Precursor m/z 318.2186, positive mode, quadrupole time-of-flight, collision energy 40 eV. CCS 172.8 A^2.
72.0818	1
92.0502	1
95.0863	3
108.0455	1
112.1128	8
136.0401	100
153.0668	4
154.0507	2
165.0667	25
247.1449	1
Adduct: [M+H]+
Neutral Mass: 317.2103
Formula: C18H27N3O2
Groups: amide, tertiary amine, pyridine, piperidine, pyrrolidine
Smiles: CCC1(N2CCCC2)CCN(C(=O)c2cncc(C)c2O)CC1
